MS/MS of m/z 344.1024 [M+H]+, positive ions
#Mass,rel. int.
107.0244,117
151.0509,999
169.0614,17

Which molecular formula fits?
C15H13F4N3O2
Ring/double-bond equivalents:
9
Which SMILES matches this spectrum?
C1OCCn2cc(C(=O)NC(c3cc(F)ccc3F)C(F)F)nc21
Instrument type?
Bruker timsTOF Pro 2
Collision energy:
40 eV
Collision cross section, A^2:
180.6
